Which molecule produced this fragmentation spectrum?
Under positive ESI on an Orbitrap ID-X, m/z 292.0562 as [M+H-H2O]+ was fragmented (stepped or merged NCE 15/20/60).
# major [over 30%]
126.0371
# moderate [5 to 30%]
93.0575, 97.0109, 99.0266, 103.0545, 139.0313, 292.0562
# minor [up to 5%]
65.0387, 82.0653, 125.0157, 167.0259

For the [M+H-H2O]+ case the neutral comes to 292.0562 + 17.0033 = 309.0595 Da.
Accurate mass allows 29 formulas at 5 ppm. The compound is C15H16ClNO2S (+1.5 ppm, 8 rings plus double bonds).
Peak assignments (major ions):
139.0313 C8H8Cl+, loss of C7H7NOS
126.0371 C6H8NS+, loss of C9H7ClO
125.0157 C7H6Cl+, loss of C8H9NOS; chlorobenzyl
103.0545 C8H7+, loss of C7H8ClNOS
99.0266 C5H7S+, loss of C10H8ClNO
97.0109 C5H5S+, loss of C10H10ClNO
Putative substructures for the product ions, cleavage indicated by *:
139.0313 *CCc1cccc(Cl)c1
126.0371 *NCC(*)c1cccs1
125.0157 *Cc1cccc(Cl)c1
103.0545 *CCc1cccc(*)c1
Output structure O=C(CCc1cccc(Cl)c1)NCC(O)c1cccs1, formula C15H16ClNO2S.
